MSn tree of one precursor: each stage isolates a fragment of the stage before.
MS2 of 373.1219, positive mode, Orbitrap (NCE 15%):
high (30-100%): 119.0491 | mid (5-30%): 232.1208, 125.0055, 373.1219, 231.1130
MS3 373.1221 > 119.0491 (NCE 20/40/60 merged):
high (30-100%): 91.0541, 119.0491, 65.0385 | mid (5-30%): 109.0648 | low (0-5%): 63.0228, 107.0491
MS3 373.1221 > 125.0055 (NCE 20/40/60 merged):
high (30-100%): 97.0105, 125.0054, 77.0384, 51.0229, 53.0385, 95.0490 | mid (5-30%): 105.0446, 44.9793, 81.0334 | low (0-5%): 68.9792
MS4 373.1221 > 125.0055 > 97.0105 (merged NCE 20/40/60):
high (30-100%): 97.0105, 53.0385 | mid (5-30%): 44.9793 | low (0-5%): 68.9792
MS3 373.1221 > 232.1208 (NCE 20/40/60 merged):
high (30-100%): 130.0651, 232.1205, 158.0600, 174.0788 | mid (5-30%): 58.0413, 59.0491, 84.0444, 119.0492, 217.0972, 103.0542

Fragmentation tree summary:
C19H21N2O4S+ -(C13H16N2O3)-> C6H5OS+ -(CO)-> C5H5S+
C19H21N2O4S+ -(C6H5O2S)-> C13H16N2O2+
{"adduct": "[M+H]+", "formula": "C19H20N2O4S", "smiles": "COCCNc1oc(-c2ccccc2C)nc1S(=O)(=O)c1ccccc1"}
